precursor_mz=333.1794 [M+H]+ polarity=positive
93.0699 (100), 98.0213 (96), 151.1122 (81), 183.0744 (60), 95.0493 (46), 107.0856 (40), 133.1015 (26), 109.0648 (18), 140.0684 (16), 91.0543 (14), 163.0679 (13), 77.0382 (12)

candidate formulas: C13H24F4N2O3 (-0.5 ppm), C16H23F3N2O2 (+2.9 ppm), C17H29ClO4 (-10.0 ppm); 36 CHNOPSFCl formulas within 10 ppm
formula: C16H23F3N2O2
precursor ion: C16H24F3N2O2+
fragments: 151.1122 C10H15O+; 98.0213 C2H3F3N+; 93.0699 C7H9+
groups: alcohol, urea, trifluoromethyl
smiles: C1C2(O)CC3CC(C2)CC1(NC(=O)NC(C1CC1)C(F)(F)F)C3
instrument: Bruker timsTOF Pro 2
collision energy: 40 eV
ccs: 174.2
